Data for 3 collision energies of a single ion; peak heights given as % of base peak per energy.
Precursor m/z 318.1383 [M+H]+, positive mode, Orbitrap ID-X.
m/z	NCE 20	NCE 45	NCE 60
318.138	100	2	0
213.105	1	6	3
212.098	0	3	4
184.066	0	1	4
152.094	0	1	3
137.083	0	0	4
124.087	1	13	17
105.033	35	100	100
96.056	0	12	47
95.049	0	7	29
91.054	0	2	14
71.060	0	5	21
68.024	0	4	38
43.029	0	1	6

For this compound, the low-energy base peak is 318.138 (C15H20N5OS+) and the high-energy base peak is 105.033 (C7H5O+).
Q: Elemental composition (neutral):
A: C15H19N5OS
Q: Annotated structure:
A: CCNc1nc(NCC)nc(SCC(=O)c2ccccc2)n1
